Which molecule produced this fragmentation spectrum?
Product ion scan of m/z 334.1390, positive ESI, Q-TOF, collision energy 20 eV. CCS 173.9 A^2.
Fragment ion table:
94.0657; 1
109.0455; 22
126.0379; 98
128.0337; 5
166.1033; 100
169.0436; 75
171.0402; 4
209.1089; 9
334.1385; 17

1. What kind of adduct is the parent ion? [M+H]+
2. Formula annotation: C17H20FN3OS
3. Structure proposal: Cc1nc(C(C)NC(=O)N(Cc2ccccc2F)C2CC2)cs1
4. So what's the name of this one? 1-cyclopropyl-1-[(2-fluorophenyl)methyl]-3-[1-(2-methyl-1,3-thiazol-4-yl)ethyl]urea
